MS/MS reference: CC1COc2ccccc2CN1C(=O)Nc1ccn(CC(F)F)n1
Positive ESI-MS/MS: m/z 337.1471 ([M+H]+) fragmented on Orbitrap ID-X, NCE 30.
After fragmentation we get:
- small peaks: 91.0540 [C7H7+] / 119.0855 [C9H11+] / 139.0667 / 160.0679 / 182.1088 / 208.0881 [C10H11FN3O+]
- mid-size peaks: 107.0489 [C7H7O+] / 146.0837 [C9H10N2+] / 174.0473 [C6H6F2N3O+] / 190.0861 [C11H12NO2+]
- big peaks: 58.0650 [C3H8N+] / 147.0802 [C10H11O+] / 164.1069 [C10H14NO+] / 231.1052 [C9H13F2N4O+]
